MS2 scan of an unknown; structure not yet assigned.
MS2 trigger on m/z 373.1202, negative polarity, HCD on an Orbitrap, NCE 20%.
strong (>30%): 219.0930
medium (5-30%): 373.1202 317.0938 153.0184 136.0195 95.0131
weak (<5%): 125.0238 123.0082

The [M-H]- assignment implies a neutral mass of 373.1202 + 1.0073 = 374.1275 Da.
Elemental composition C19H19FN2O5 (-0.9 ppm, RDBE 11), picked from 58 formulas within 5 ppm.
Fragment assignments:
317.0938 C16H14FN2O4-, loss of C3H4O
153.0184 C7H5O4-, loss of C12H13FN2O
125.0238 C6H5O3-, loss of C13H13FN2O2
95.0131 C5H3O2-, loss of C14H15FN2O3
For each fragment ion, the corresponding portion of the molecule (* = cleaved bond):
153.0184 *Cc1oc(CO)cc(=O)c1O
Confirmed: O=c1cc(CO)oc(CN2CCC(c3noc4cc(F)ccc34)CC2)c1O (C19H19FN2O5).
